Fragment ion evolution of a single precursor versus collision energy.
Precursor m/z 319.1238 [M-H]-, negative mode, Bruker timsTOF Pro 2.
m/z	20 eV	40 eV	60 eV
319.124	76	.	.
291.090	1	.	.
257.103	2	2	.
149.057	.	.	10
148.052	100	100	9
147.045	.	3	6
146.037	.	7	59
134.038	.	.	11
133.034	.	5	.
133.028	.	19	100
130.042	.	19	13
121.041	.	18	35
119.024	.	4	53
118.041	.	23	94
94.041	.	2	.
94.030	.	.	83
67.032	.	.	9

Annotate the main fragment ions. 149.057 C7H7N3O-; 148.052 C7H6N3O-; 130.042 C7H4N3-; 119.024 C6H3N2O-; 118.041 C6H4N3-
Which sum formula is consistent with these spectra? C15H20N4O2S
Give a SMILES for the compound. CCSC1CCCC1NC(=O)c1cc(=O)[nH]c2ncn(C)c12
